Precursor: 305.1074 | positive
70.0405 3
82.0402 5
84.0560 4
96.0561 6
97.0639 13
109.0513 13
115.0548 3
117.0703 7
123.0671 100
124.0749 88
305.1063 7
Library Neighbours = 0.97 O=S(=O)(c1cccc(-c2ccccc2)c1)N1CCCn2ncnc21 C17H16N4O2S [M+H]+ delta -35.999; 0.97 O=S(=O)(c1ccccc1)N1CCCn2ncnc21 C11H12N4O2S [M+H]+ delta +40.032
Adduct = [M+H]+
Candidate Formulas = C10H19ClF2N2O4 (-0.1 ppm), C14H16N4O2S (+2.4 ppm), C12H21N2O3PS (-3.0 ppm), C10H16N4O7 (-5.8 ppm), C14H13FN4O3 (+9.7 ppm); 50 CHNOPSFCl formulas within 10 ppm
Formula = C14H16N4O2S
Smiles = O=S(=O)(c1ccc2c(c1)CCC2)N1CCCn2ncnc21
Name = 4-(2,3-dihydro-1H-indene-5-sulfonyl)-4H,5H,6H,7H-[1,2,4]triazolo[1,5-a]pyrimidine
Instrument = Bruker timsTOF Pro 2
Collision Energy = 40 eV
Ccs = 167.1
